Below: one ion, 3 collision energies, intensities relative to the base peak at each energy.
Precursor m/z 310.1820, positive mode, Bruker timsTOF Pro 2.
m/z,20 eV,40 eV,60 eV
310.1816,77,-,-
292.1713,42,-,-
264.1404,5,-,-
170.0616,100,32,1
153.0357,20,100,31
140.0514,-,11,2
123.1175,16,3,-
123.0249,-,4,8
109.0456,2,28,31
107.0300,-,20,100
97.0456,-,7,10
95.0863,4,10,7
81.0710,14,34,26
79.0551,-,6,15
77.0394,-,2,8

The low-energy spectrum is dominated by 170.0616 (C8H9FNO2+), the high-energy spectrum by 107.0300 (C7H4F+).
1. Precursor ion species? [M+H]+
2. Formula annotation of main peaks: 292.1713 C17H23FNO2+, 170.0616 C8H9FNO2+, 153.0357 C8H6FO2+, 140.0514 C7H7FNO+, 123.1175 C9H15+, 109.0456 C7H6F+, 107.0300 C7H4F+, 81.0710 C6H9+
3. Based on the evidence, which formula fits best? C17H24FNO3
4. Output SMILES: O=C(NC(CCO)C1CCCCC1)c1ccc(CO)c(F)c1
